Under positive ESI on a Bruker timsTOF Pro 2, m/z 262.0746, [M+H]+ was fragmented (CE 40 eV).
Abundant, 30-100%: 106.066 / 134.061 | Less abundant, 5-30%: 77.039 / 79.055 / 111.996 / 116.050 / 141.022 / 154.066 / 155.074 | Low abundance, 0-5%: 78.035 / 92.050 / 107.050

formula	C13H12ClN3O
smiles	NC(=O)c1cccc(CNc2ccc(Cl)cn2)c1
